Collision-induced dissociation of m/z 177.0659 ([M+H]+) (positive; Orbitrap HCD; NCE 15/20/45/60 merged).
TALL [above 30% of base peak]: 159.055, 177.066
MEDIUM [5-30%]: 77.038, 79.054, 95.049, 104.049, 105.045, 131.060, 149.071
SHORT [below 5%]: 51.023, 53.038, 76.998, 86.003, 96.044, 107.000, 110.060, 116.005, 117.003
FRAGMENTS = 159.055 C9H7N2O+, 149.071 C8H9N2O+, 131.060 C8H7N2+
NEUTRAL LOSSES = H2O (water) to 159.055; CO (carbon monoxide) to 149.071; CH2O2 (formic acid (or H2O + CO)) to 131.060
FORMULA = C9H8N2O2
SMILES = Cc1ccn2cnc(C(=O)O)c2c1
NAME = 7-methylimidazo[1,5-a]pyridine-1-carboxylic acid
